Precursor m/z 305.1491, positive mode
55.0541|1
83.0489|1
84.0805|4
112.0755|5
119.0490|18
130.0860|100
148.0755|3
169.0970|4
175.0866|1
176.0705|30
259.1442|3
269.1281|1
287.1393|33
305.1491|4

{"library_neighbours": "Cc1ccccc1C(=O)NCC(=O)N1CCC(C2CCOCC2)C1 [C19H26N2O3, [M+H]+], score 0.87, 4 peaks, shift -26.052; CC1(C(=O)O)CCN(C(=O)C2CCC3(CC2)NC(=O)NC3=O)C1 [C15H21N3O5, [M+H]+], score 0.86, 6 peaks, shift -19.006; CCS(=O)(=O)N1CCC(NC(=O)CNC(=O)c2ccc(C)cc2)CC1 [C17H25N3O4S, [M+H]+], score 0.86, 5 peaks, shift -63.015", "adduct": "[M+H]+", "neutral_mass": "304.1423", "candidate_formulas": "C14H22F2N2OS (-0.9 ppm), C11H21ClN6O2 (+1.2 ppm), C16H20N2O4 (-1.6 ppm), C11H20F4N2O3 (+2.7 ppm), C17H21FN2S (+2.9 ppm); 16 CHNOPSFCl formulas within 5 ppm", "formula": "C16H20N2O4", "fragments": "287.1393 C16H19N2O3+, 176.0705 C10H10NO2+, 130.0860 C6H12NO2+, 119.0490 C8H7O+, 112.0755 C6H10NO+", "neutral_losses": "H2O (water) to 287.1393", "groups": "carboxylic acid, amide, benzene ring", "smiles": "Cc1cccc(C(=O)NCC(=O)NCC2(C(=O)O)CCC2)c1", "instrument": "Orbitrap ID-X", "collision_energy": "NCE 15"}
